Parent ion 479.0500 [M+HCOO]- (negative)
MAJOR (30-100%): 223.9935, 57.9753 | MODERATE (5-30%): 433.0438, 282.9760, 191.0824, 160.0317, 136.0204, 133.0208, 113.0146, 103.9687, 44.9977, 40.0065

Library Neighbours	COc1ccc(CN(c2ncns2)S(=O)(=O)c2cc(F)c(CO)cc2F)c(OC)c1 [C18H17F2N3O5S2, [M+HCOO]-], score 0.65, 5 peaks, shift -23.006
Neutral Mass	434.0519
Candidate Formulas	C18H15FN4O4S2 (-0.2 ppm), C15H20Cl2N6OS2 (+0.2 ppm), C23H13Cl2FN4 (+3.8 ppm); 181 CHNOPSFCl formulas within 5 ppm
Formula	C18H15FN4O4S2
Fragments	433.0438 C18H14FN4O4S2-; 282.9760 C9H4FN4O2S2-
Smiles	COc1ccc(CN(c2ncns2)S(=O)(=O)c2ccc(F)c(C#N)c2)c(OC)c1
Instrument	Orbitrap ID-X, MSn scans merged into one pseudo-MS2
Collision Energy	merged NCE 15/20/40/60
